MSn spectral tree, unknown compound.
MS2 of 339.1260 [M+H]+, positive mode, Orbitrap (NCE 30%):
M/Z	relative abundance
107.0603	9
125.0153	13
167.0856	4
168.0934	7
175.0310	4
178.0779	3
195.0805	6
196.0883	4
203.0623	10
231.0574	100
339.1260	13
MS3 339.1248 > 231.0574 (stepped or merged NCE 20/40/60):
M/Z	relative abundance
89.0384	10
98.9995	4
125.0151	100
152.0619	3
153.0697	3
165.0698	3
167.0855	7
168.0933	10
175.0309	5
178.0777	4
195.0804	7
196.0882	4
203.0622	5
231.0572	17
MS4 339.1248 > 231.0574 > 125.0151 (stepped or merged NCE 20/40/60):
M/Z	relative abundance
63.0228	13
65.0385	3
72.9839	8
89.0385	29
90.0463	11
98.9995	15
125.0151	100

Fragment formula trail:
C20H20ClN2O+ -(C6H8N2)-> C14H12ClO+ -(C7H6O)-> C7H6Cl+
FORMULA: C20H19ClN2O
SMILES: Clc1ccc(COc2cccc(CNCc3ccccn3)c2)cc1
